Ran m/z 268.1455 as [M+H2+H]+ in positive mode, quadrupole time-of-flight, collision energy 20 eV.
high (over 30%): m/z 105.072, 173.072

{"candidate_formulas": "C13H16FN3O2 (-0.3 ppm), C16H15N3O (+4.0 ppm), C12H21ClFNO2 (-7.2 ppm), C11H15F4N3 (+8.9 ppm); 13 CHNOPSFCl formulas within 10 ppm", "formula": "C16H15N3O", "precursor_ion": "C16H18N3O+", "fragments": "173.072 C10H9N2O+", "smiles": "O=c1c2ccncc2ncn1CCCc1ccccc1"}
